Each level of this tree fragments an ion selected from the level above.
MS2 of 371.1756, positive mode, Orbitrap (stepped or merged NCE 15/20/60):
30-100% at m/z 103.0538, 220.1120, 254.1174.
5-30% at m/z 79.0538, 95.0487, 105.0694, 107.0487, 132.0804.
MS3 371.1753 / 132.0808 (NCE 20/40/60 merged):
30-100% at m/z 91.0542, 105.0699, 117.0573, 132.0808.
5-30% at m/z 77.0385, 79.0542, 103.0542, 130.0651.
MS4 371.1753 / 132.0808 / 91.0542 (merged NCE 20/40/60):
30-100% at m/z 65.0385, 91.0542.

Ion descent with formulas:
C24H23N2O2+, minus C15H13NO2 gives C9H10N+, minus C2H3N gives C7H7+
1. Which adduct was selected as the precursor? [M+H]+
2. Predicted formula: C24H22N2O2
3. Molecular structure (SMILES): O(CC(=O)NCC(c1ccccc1)c1c[nH]c2ccccc12)c1ccccc1
